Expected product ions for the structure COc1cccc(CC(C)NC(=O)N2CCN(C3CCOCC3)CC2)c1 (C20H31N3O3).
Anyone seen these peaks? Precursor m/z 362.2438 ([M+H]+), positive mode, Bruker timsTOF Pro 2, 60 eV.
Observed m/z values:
+++ [>30%]:
87.092, 99.092, 121.066, 171.150
++ [5-30%]:
67.055, 70.066, 84.069, 85.066, 85.077, 91.055, 113.108
+ [<5%]:
77.040, 78.048, 149.096, 153.102
Collision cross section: 182.1
